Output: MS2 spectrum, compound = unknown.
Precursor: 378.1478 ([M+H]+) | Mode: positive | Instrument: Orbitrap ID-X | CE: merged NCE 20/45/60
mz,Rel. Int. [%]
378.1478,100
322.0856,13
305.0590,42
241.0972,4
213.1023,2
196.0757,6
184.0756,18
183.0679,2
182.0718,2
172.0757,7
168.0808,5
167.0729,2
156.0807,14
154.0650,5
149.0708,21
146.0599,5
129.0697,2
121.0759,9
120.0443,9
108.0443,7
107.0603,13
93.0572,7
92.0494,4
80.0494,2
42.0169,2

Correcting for [M+H]+, the parent compound comes out at 378.1478 - 1.0073 = 377.1405 Da.
Accurate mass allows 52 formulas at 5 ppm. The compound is C18H23N3O4S (-1.1 ppm, 9 rings plus double bonds).
Assigned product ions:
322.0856 C14H16N3O4S+, loss of C4H8
305.0590 C14H13N2O4S+, loss of C4H11N
149.0708 C8H9N2O+, loss of C10H15NO3S
120.0443 C7H6NO+, loss of C11H18N2O3S
107.0603 C6H7N2+, loss of C12H17NO4S
Annotation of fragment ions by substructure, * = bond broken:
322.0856 *NS(=O)(=O)c1ccc(OCC(=O)NCc2ccncc2)cc1
305.0590 *S(=O)(=O)c1ccc(OCC(=O)NCc2ccncc2)cc1
149.0708 *CC(=O)NCc1ccncc1
107.0603 *NCc1ccncc1
The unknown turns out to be 2-[4-(butan-2-ylsulfamoyl)phenoxy]-N-(pyridin-4-ylmethyl)acetamide; its formula is C18H23N3O4S and its SMILES is c1cc(OCC(=O)NCc2ccncc2)ccc1S(=O)(=O)NC(C)CC.
